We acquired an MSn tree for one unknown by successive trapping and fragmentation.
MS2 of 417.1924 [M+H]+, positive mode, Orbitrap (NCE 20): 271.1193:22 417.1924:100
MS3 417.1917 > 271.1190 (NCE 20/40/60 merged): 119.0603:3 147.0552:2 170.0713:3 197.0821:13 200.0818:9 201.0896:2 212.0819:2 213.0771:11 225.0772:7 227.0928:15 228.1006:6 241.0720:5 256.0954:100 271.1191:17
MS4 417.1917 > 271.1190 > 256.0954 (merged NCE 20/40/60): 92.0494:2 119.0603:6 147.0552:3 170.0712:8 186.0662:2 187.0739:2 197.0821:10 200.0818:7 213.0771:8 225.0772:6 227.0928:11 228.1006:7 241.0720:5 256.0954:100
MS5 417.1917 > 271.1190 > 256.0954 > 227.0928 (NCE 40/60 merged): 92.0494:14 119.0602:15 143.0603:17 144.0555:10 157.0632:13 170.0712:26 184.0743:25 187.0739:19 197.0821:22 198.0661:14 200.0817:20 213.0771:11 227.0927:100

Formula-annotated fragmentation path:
C24H25N4O3+ -(C10H10O)-> C14H15N4O2+ -(CH3)-> C13H12N4O2+ -(CHO)-> C12H11N4O+
1. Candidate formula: C24H24N4O3
2. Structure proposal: CCC(C(=O)Nc1cc(-c2cn3nc(OC)ccc3n2)ccc1OC)c1ccccc1
